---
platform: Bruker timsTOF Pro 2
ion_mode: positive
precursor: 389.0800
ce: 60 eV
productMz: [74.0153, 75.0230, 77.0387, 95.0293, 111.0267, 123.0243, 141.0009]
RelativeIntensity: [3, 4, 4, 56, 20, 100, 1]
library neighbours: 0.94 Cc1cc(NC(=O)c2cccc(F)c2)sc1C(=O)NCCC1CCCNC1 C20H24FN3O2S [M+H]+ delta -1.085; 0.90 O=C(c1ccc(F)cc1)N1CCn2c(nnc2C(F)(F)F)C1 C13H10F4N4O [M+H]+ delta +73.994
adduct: [M+H]+
formula: C19H17FN2O2S2
rdbe: 12
smiles: Cc1cc(NC(=O)c2cccc(F)c2)sc1C(=O)NCCc1cccs1
